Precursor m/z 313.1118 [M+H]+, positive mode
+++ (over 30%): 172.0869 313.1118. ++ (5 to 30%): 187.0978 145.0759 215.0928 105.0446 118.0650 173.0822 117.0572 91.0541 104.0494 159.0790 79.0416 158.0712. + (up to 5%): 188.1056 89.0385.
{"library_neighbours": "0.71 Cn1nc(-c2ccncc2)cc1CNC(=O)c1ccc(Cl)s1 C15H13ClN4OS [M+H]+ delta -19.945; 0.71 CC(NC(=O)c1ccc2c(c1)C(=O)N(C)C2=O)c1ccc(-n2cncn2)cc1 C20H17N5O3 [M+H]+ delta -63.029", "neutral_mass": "312.1045", "candidate_formulas": "C16H16N4OS (+0.1 ppm), C11H20O10 (-3.6 ppm), C7H16F4N4O5 (-3.7 ppm); 22 CHNOPSFCl formulas within 5 ppm", "formula": "C16H16N4OS", "precursor_ion": "C16H17N4OS+", "fragments": "215.0928 C11H11N4O+; 187.0978 C10H11N4+; 172.0869 C10H10N3+", "smiles": "Cn1nc(-c2ccncc2)cc1CNC(=O)Cc1cccs1", "instrument": "Orbitrap ID-X, MSn scans merged into one pseudo-MS2", "collision_energy": "stepped or merged NCE 20/40/60"}
